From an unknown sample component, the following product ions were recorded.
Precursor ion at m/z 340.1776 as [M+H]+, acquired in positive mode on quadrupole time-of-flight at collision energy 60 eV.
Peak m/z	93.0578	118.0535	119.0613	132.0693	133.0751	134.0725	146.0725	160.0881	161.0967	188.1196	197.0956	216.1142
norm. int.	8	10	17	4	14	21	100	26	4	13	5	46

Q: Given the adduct [M+H]+, what is the neutral mass? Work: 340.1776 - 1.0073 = 339.1703 Da.
33 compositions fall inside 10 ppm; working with C18H21N5O2 (+2.4 ppm; RDBE 11).
Breaking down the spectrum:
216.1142 C12H14N3O+, loss of C6H8N2O
188.1196 C11H14N3+, loss of C7H8N2O2
160.0881 C9H10N3+, loss of C9H12N2O2
146.0725 C8H8N3+, loss of C10H14N2O2
134.0725 C7H8N3+, loss of C11H14N2O2
119.0613 C7H7N2+, loss of C11H15N3O2
118.0535 C7H6N2+, loss of C11H16N3O2
Identified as Cc1cc(N2CCCC(O)(Cc3nc(C4CC4)no3)C2)c(C#N)cn1 (molecular formula C18H21N5O2).
